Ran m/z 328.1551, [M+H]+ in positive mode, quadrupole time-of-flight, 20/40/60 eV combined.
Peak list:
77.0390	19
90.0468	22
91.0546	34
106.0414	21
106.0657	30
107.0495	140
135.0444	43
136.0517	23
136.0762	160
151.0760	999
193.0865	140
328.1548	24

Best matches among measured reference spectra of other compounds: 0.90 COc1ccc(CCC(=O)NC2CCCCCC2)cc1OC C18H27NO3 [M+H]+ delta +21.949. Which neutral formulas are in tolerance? C19H21NO4 (+2.3 ppm), C14H21F4NO3 (+6.3 ppm), C12H26FN3O2S2 (+8.5 ppm); 38 CHNOPSFCl formulas within 10 ppm. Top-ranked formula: C19H21NO4. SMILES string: COc1ccc(CCC(=O)N2CCOc3ccccc32)cc1OC.
